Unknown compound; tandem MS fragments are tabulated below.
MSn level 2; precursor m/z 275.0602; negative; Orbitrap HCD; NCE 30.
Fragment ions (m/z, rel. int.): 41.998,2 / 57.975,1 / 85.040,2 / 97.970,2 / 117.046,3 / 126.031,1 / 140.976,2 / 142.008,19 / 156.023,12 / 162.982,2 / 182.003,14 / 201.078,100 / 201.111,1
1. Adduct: [M-H]-
2. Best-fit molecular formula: C12H12N4O2S
3. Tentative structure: Cc1n[nH]c(SCC(=O)Nc2ccccc2)nc1=O
4. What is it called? 2-[(5-hydroxy-6-methyl-1,2,4-triazin-3-yl)sulfanyl]-N-phenylacetamide
